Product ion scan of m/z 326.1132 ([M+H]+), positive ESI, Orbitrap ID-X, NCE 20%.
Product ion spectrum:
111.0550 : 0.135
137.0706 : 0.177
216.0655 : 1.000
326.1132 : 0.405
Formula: C17H15N3O4
Fragments: 216.0655 C12H10NO3+, 137.0706 C7H9N2O+, 111.0550 C5H7N2O+
Smiles: c12ccccc1oc(C(=O)NCCn1nc(C)ccc1=O)cc2=O
